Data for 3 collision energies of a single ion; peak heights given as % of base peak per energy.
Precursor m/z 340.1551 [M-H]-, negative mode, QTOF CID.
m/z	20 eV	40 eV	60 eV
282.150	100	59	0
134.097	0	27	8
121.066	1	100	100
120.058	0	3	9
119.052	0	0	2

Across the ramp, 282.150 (C18H20NO2-) is the base peak at the low end and 121.066 (C8H9O-) at the high end.
- Exercise: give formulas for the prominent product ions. 282.150 C18H20NO2-; 134.097 C9H12N-; 121.066 C8H9O-
- Proposed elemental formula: C20H23NO4
- Which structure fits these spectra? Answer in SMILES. Cc1cc(C(=O)Nc2ccccc2C(C)C)cc(C)c1OCC(=O)O
